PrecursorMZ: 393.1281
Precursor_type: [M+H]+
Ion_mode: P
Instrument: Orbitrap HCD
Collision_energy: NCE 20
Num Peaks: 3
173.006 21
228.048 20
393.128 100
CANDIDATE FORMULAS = C19H21FN2O4S (+0.6 ppm), C27H17FO2 (-1.1 ppm), C10H22ClFN6O7 (-3.6 ppm); 80 CHNOPSFCl formulas within 5 ppm
FORMULA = C19H21FN2O4S
PRECURSOR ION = C19H22FN2O4S+
GROUPS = sulfonamide, benzene ring, pyridine, aryl fluoride
SMILES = Cc1cc(S(=O)(=O)N2CC(Oc3cc(C)n(C4CC4)c(=O)c3)C2)ccc1F
